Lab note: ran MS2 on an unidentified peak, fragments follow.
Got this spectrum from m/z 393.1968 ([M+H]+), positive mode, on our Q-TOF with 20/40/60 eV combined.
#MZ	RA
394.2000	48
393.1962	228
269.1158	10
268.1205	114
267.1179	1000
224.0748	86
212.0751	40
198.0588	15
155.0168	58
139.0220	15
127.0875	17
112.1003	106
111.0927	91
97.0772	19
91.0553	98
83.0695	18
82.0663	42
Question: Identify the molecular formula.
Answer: C19H28N4O3S
Question: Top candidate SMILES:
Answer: Cc1ccc(S(=O)(=O)N2CCCN(Cc3noc(C(C)(C)C)n3)CC2)cc1
